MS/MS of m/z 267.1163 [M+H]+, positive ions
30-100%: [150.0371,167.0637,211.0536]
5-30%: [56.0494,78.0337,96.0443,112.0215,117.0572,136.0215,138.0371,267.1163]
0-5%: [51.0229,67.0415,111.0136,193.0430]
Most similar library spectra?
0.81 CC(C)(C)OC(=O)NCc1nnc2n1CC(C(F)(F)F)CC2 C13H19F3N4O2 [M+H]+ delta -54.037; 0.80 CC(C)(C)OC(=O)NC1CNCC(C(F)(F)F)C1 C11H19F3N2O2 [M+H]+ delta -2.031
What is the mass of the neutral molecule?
266.1089
Candidate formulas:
C13H18N2O2S (+0.5 ppm), C11H12F2N6 (-0.5 ppm), C21H14 (-2.0 ppm), C10H19FN2O3S (-3.8 ppm); 10 CHNOPSFCl formulas within 5 ppm
Based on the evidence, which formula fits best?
C13H18N2O2S
What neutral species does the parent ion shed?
C4H8 (butene) to 211.0536; C5H8O2 (a Boc group, as isobutene + CO2) to 167.0637
Which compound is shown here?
TERT-BUTYL 3-(PYRIDIN-2-YLTHIO)AZETIDINE-1-CARBOXYLATE
Top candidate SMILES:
CC(C)(C)OC(=O)N1CC(Sc2ccccn2)C1
Which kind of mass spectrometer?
Orbitrap ID-X, MSn scans merged into one pseudo-MS2
CE:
stepped or merged NCE 20/30/40/60
